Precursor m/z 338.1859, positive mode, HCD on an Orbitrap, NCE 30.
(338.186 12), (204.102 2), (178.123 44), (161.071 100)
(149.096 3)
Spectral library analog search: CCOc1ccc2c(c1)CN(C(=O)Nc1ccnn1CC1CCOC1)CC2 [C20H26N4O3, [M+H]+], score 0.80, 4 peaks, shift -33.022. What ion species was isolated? [M+H]+. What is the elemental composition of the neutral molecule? C20H23N3O2. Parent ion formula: C20H24N3O2+. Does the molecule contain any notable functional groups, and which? methoxy; urea; benzene ring; pyridine. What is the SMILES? COc1ccc2c(c1)CCN(C(=O)Nc1ccc3c(n1)CCC3)CC2.
